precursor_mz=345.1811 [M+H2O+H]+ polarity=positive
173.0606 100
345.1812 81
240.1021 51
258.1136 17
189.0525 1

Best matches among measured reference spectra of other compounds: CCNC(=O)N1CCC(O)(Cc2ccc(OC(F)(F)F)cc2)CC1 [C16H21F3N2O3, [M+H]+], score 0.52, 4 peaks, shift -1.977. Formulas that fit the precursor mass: C19H22N2O3 (+0.7 ppm), C16H29ClF2S (-4.3 ppm), C13H24F2N2O5 (-6.3 ppm); 41 CHNOPSFCl formulas within 10 ppm. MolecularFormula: C19H22N2O3. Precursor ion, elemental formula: C19H25N2O4+. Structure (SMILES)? CCOc1ccccc1Oc1ccccc1C(=O)N1CCC(N)C1. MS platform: Bruker timsTOF Pro 2. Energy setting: 20 eV. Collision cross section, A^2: 184.4.
